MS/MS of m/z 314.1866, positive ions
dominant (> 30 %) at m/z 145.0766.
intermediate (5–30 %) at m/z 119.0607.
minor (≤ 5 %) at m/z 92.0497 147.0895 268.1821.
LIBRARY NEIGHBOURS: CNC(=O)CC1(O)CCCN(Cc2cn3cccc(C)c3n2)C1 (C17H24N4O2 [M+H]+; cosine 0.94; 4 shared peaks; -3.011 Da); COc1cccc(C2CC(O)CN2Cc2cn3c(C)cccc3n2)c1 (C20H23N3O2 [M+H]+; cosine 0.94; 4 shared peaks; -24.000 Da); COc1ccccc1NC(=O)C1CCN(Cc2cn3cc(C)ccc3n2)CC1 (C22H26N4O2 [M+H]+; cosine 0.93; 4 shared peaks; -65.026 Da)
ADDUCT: [M+H]+
FORMULA: C18H23N3O2
FRAGMENTS: 145.0766 C9H9N2+, 119.0607 C7H7N2+
SMILES: Cc1ccc2nc(CN3C(C(=O)O)CC4CCCCC43)cn2c1
NAME: 1-({6-methylimidazo[1,2-a]pyridin-2-yl}methyl)-octahydro-1H-indole-2-carboxylic acid
INSTRUMENT: Bruker timsTOF Pro 2
COLLISION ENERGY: 40 eV
CCS: 171.5
